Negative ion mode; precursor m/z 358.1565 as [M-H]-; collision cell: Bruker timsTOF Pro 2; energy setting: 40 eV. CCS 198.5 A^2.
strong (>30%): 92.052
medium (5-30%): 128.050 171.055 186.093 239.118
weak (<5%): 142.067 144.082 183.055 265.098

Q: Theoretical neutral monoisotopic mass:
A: 359.1634
Q: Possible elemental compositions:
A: C22H21N3O2 (+1.1 ppm), C10H24F2N7O3P (-2.4 ppm), C14H31ClNO5P (+2.6 ppm); 65 CHNOPSFCl formulas within 10 ppm
Q: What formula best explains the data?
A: C22H21N3O2
Q: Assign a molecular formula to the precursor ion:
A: C22H20N3O2-
Q: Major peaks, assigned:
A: 239.118 C15H15N2O-; 186.093 C12H12NO-; 171.055 C10H7N2O-; 128.050 C9H6N-; 92.052 C6H6N-
Q: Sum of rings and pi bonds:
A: 14
Q: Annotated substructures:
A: amide; benzene ring; pyridine; piperidine
Q: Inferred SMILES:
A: O=C(Nc1ccccc1)C1CCN(C(=O)c2ccc3ccccc3n2)CC1
